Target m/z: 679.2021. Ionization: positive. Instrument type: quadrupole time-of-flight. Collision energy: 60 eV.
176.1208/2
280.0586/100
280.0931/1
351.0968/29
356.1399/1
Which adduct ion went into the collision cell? [2M+Na]+. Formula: C17H16N2O5. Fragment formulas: 280.0586 C14H11NNaO4+. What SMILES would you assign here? CN(CC(=O)O)C(=O)c1occc1CN1C(=O)Cc2ccccc21. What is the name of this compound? 2-(N-methyl-1-{3-[(2-oxo-2,3-dihydro-1H-indol-1-yl)methyl]furan-2-yl}formamido)acetic acid.
